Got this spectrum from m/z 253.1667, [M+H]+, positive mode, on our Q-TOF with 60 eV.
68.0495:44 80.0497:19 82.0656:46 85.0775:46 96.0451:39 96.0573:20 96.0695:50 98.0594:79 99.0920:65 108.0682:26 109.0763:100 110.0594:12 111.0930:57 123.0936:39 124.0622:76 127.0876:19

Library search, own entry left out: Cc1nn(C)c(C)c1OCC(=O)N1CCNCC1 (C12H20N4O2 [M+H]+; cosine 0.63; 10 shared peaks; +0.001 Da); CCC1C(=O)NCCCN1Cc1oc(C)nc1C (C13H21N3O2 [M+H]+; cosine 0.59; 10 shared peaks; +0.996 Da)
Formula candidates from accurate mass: C9H21FN4O3 (-1.4 ppm), C12H20N4O2 (+3.2 ppm), C11H25ClN2O2 (-4.1 ppm), C11H24O6 (+8.5 ppm); 6 CHNOPSFCl formulas within 10 ppm
Which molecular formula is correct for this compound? C12H20N4O2
Which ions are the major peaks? 124.0622 C6H8N2O+, 111.0930 C6H11N2+, 109.0763 C6H9N2+, 99.0920 C5H11N2+, 98.0594 C5H8NO+, 96.0695 C5H8N2+, 85.0775 C4H9N2+, 82.0656 C5H8N+
Calculate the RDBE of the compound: 5
Annotation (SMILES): Cc1nn(C)c(C)c1OCC(=O)N1CCC(N)C1
